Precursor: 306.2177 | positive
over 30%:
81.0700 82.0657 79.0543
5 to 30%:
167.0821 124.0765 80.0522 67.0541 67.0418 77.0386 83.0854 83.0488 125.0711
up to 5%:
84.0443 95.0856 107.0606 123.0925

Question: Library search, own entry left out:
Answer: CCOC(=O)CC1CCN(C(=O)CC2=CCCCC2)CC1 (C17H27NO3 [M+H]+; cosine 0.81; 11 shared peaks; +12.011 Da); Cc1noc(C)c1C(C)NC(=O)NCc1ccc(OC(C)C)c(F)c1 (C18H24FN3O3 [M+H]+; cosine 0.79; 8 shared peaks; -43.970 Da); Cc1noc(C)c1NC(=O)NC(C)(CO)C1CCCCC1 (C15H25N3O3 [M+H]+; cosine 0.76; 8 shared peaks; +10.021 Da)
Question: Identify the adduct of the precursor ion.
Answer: [M+H]+
Question: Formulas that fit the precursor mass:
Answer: C17H27N3O2 (+0.3 ppm), C12H28ClN7 (+3.1 ppm), C15H26F3N3 (+8.3 ppm), C13H23N9 (+9.1 ppm); 9 CHNOPSFCl formulas within 10 ppm
Question: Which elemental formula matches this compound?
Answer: C17H27N3O2
Question: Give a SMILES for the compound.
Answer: Cc1noc(C)c1CCNC(=O)NC1CC1C1CCCCC1
Question: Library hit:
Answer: 3-[(1R,2S)-2-cyclohexylcyclopropyl]-1-[2-(3,5-dimethyl-1,2-oxazol-4-yl)ethyl]urea
Question: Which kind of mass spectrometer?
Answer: Bruker timsTOF Pro 2
Question: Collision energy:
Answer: 60 eV
Question: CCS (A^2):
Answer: 172.1
